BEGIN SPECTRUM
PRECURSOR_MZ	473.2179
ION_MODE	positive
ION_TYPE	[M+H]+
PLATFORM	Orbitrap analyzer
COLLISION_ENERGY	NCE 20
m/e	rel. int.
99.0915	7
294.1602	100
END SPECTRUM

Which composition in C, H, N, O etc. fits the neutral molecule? C27H28N4O4. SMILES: COc1ccc(NC(=O)N2CCN(Cc3nc4cc(-c5ccccc5)ccc4o3)CC2)c(OC)c1. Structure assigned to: N-(2,4-dimethoxyphenyl)-4-[(5-phenyl-1,3-benzoxazol-2-yl)methyl]piperazine-1-carboxamide.
